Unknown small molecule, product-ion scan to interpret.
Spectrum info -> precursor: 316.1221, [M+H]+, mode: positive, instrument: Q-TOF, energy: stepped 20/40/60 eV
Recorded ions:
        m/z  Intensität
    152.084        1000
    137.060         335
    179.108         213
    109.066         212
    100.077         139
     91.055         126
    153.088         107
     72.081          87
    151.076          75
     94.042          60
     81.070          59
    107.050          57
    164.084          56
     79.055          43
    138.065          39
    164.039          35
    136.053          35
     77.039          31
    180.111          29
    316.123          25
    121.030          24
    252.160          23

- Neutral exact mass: 315.1140
- Formula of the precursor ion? C14H22NO5S+
- Major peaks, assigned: 152.084 C9H12O2+; 137.060 C8H9O2+; 109.066 C7H9O+; 100.077 C5H10NO+; 91.055 C7H7+
- What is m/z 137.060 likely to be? C8H9O2+
- Which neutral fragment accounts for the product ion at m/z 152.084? C5H10NO3S
- Peaks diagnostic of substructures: 77.039 = phenyl
- Formula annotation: C14H21NO5S
- Equivalents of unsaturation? 5
- Functional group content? amide, methoxy, benzene ring
- Give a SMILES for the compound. COc1cc(C)c(S(=O)(=O)C(C)C(=O)N(C)C)cc1OC
